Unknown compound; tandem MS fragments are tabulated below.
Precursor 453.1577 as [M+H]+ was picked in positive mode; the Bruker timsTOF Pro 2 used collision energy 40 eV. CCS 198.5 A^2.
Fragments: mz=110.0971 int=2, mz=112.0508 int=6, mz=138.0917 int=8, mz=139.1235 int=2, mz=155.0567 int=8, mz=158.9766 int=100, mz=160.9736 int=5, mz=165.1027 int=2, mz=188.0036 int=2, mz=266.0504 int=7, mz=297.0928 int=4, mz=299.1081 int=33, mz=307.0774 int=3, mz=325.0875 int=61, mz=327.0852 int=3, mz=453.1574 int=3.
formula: C20H26Cl2N6O2
smiles: Cn1c(CNC(=O)N2CCCC3(CCN(Cc4ccc(Cl)c(Cl)c4)C3)C2)n[nH]c1=O
